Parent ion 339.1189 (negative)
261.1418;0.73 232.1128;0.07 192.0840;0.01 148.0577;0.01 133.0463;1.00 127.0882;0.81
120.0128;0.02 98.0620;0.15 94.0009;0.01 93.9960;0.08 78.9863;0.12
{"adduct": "[M-H]-", "neutral_mass": "340.1257", "formula": "C16H21FN2O3S", "groups": "amide; sulfonamide; benzene ring; piperidine; aryl fluoride", "name": "N-(5-fluoro-2,3-dihydro-1H-inden-1-yl)-1-methanesulfonylpiperidine-3-carboxamide", "smiles": "CS(=O)(=O)N1CCCC(C(=O)NC2CCc3cc(F)ccc32)C1", "instrument": "Bruker timsTOF Pro 2", "collision_energy": "40 eV", "ccs": "177.0"}
